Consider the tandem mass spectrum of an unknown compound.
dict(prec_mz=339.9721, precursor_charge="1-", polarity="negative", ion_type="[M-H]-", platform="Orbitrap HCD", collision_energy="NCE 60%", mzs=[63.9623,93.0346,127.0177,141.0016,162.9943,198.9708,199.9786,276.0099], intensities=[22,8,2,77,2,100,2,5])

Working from [M-H]-: M = 339.9721 + 1.0073 = 340.9794 Da.
48 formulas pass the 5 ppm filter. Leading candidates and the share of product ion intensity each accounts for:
C13H9Cl2N3O2S +0.4 ppm, 100%
C12H9ClN3O3PS +0.9 ppm, 100%
C8H6ClF2N5O4S -1.0 ppm, 100%
Tie-break: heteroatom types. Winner C13H9Cl2N3O2S (+0.4 ppm, RDBE 10); runner-up C12H9ClN3O3PS needs more element kinds.
Fragment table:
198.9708 C7H3Cl2N3-, loss of C6H5O2S
141.0016 C6H5O2S-, loss of C7H3Cl2N3
63.9623 O2S-, loss of C13H8Cl2N3
Structure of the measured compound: N-(5,6-dichloro-1H-benzimidazol-2-yl)benzenesulfonamide, C13H9Cl2N3O2S, O=S(=O)(Nc1nc2cc(Cl)c(Cl)cc2[nH]1)c1ccccc1.
